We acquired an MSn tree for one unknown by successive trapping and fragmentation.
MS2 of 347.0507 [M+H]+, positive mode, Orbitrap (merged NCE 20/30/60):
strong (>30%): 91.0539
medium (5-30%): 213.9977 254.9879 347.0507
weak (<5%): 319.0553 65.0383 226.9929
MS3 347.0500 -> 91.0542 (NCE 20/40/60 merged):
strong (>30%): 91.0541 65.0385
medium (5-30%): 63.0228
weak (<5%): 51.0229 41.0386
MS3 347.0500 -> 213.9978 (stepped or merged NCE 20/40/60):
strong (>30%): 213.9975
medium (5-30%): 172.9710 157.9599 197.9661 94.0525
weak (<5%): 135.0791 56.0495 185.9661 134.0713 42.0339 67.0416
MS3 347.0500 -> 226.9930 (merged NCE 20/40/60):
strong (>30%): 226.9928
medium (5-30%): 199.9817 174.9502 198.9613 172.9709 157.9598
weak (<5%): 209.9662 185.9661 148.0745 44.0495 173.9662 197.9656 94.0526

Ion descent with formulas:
C15H16BrN4O+ -(C8H9BrN4O)-> C7H7+
C15H16BrN4O+ -(C8H7NO)-> C7H9BrN3+
C15H16BrN4O+ -(C8H8O)-> C7H8BrN4+
Formula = C15H15BrN4O
Name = 1-Benzyl-4-(5-bromopyrimidin-2-yl)piperazin-2-one
Smiles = O=C1CN(c2ncc(Br)cn2)CCN1Cc1ccccc1
